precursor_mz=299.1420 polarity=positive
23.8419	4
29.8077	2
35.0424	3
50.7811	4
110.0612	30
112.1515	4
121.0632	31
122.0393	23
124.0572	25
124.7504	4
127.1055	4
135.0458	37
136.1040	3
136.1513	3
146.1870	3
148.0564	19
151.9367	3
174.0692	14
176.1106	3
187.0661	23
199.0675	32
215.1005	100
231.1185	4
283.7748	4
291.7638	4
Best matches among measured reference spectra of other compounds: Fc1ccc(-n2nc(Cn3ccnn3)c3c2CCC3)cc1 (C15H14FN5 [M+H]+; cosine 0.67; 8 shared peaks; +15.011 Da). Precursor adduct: [M+H]+. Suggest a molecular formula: C15H15FN6. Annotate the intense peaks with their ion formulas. 215.1005 C13H12FN2+, 199.0675 C12H8FN2+, 187.0661 C11H8FN2+. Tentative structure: Cc1nnnn1Cc1nn(-c2ccc(F)cc2)c2c1CCC2. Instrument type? Bruker timsTOF Pro 2. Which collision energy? 40 eV. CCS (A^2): 252.9.
